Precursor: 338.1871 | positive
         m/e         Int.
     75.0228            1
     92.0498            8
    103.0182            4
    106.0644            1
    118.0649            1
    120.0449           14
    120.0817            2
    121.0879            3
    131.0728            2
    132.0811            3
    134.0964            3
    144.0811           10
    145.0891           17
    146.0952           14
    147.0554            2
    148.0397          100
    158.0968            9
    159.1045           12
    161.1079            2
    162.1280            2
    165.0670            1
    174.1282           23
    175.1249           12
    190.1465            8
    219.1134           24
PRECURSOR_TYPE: [M+H]+. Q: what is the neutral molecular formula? C20H23N3O2. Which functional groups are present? amide; aniline nitrogen; benzene ring. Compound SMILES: CCC1CN(C)c2ccccc2CN1C(=O)c1cccc(C(N)=O)c1. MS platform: Bruker timsTOF Pro 2. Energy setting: 40 eV. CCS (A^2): 179.5.
